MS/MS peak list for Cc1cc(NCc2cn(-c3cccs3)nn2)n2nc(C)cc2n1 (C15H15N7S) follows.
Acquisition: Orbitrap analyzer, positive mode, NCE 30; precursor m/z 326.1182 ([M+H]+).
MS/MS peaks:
109.010	5
122.071	8
136.021	100
163.098	82
175.098	9
189.113	7
199.098	3
200.106	3
201.048	2
298.113	9
326.119	4
